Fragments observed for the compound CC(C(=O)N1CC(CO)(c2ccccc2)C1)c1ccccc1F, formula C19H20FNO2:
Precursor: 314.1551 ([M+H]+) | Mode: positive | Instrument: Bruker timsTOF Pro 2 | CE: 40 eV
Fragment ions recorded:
strong (above 30% of base peak)	103.055 123.061 [C8H8F+]
medium (5-30%)	91.055 [C7H7+] 117.071 129.071 146.097
weak (below 5%)	77.039 128.062 [C10H8+] 164.108
